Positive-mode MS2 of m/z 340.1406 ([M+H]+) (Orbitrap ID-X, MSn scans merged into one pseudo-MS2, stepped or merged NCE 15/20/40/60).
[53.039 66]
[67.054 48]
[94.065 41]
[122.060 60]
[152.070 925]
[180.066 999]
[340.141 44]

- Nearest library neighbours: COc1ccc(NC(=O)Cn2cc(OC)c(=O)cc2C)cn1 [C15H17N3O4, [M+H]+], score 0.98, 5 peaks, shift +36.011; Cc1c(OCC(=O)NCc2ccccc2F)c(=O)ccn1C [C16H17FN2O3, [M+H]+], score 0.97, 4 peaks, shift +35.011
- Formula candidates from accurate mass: C9H19ClFN9O2 (-0.3 ppm), C17H17N5O3 (+0.5 ppm), C14H18FN5O4 (-2.8 ppm); 24 CHNOPSFCl formulas within 5 ppm
- Formula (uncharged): C17H17N5O3
- Fragment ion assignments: 180.066 C9H10NO3+, 152.070 C8H10NO2+, 122.060 C7H8NO+, 94.065 C6H8N+
- What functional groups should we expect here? amide; methoxy; benzene ring; pyridine
- Can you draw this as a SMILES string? COc1cn(CC(=O)Nc2cccc(-c3ncn[nH]3)c2)c(C)cc1=O
